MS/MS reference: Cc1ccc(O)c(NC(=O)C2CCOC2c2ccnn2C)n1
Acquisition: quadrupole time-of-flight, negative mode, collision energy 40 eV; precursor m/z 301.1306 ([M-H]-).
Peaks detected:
122.0481:62 (C6H6N2O-)
123.0573:999 (C6H7N2O-)
131.0598:21
133.0412:185 (C7H5N2O-)
149.0363:511 (C7H5N2O2-)
228.1137:91
253.1095:95 (C14H13N4O-)
271.1202:47 (C14H15N4O2-)
